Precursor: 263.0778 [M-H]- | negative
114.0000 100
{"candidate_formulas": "C12H13FN4S (+2.2 ppm), C11H18ClFN2S (-4.7 ppm), C9H11F3N4O2 (+6.3 ppm), C6H15F3N4O2S (-6.5 ppm), C14H11F3N2 (-8.9 ppm); 22 CHNOPSFCl formulas within 10 ppm", "formula": "C12H13FN4S", "fragments": "114.0000 C2H2N4S-", "smiles": "Nc1nnc(SC2CCCc3ccc(F)cc32)[nH]1", "name": "5-[(7-fluoro-1,2,3,4-tetrahydronaphthalen-1-yl)sulfanyl]-4H-1,2,4-triazol-3-amine", "instrument": "Bruker timsTOF Pro 2", "collision_energy": "40 eV", "ccs": "185.2"}
